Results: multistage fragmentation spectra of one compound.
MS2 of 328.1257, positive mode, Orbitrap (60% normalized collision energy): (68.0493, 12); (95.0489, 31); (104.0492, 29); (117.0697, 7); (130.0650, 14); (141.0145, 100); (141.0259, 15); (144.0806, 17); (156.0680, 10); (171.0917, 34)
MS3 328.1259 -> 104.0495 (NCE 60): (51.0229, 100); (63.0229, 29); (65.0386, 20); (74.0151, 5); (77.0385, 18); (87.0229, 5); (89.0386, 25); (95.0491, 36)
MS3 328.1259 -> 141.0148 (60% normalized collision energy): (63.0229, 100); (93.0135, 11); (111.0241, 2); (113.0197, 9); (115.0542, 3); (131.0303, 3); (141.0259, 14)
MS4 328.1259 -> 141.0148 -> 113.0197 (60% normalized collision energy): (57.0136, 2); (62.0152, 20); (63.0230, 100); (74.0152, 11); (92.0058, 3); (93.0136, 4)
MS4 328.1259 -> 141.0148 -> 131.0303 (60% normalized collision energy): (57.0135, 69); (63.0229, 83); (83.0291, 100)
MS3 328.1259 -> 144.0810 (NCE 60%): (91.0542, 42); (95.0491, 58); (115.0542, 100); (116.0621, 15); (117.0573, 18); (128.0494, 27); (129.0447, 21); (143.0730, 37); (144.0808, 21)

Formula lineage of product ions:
C18H16F2N3O+ -(C11H13N3)-> C7H3F2O+ -(CO)-> C6H3F2+
ADDUCT	[M+H]+
FORMULA	C18H15F2N3O
SMILES	O=C(NCCc1cnn(-c2ccccc2)c1)c1cccc(F)c1F
